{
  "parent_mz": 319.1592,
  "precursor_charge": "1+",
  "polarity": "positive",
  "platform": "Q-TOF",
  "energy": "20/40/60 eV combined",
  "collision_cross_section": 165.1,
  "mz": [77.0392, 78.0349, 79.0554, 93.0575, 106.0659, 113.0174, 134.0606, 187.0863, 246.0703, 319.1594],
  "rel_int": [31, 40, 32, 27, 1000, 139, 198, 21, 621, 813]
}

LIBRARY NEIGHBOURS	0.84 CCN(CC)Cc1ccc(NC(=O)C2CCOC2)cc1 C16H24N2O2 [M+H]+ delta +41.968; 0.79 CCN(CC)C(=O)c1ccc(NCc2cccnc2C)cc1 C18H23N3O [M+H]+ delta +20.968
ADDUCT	[M+H]+
CANDIDATE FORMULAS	C16H22N4OS (+1.5 ppm), C11H17F3N8 (-2.8 ppm), C9H19FN10S (+6.4 ppm); 33 CHNOPSFCl formulas within 10 ppm
FORMULA	C16H22N4OS
FRAGMENTS	246.0703 C12H12N3OS+, 134.0606 C8H8NO+, 106.0659 C7H8N+
NEUTRAL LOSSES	C4H11N (diethylamine) to 246.0703
SMILES	CCN(CC)Cc1csc(NC(=O)CCc2ccncc2)n1
NAME	N-{4-[(diethylamino)methyl]-1,3-thiazol-2-yl}-3-(pyridin-4-yl)propanamide
